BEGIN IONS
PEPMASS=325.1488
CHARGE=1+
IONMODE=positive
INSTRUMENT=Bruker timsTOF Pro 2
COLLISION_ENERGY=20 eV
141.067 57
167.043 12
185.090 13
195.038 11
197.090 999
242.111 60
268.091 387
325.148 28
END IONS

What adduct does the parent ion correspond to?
[M+H]+
Proposed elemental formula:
C12H19F3N4O3
Fragment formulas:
268.091 C9H13F3N3O3+; 242.111 C8H15F3N3O2+; 197.090 C7H12F3N2O+
m/z 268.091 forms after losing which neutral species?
C3H7N
Annotation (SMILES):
CN(C)C(=O)CN(CC(=O)NC(=O)NC1CC1)CC(F)(F)F
